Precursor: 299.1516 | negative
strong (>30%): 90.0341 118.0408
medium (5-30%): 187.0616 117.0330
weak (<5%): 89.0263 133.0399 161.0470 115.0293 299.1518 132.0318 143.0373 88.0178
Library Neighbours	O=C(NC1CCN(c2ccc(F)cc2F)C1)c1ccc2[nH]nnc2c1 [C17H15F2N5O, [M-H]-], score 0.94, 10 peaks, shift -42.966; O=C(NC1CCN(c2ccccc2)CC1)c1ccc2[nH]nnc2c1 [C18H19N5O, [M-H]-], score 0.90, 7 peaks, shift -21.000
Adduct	[M-H]-
Candidate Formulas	C16H20N4O2 (+0.8 ppm), C13H21FN4O3 (-3.0 ppm), C11H20F4N4O (+5.2 ppm), C9H17FN10O (+6.0 ppm), C12H26ClFN2O3 (-9.1 ppm); 27 CHNOPSFCl formulas within 10 ppm
Formula	C16H20N4O2
Precursor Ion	C16H19N4O2-
Smiles	O=C(NC1CCOC2(CCCC2)C1)c1cccc2nn[nH]c12
Instrument	Bruker timsTOF Pro 2
Collision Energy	60 eV
Ccs	176.0
